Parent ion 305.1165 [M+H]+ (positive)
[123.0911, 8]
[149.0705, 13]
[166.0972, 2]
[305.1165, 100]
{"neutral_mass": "304.1091", "formula": "C15H17ClN4O", "smiles": "CC(NC(=O)c1cnc2n1CCCC2)c1ccc(Cl)cn1", "instrument": "Orbitrap ID-X", "collision_energy": "NCE 20%"}
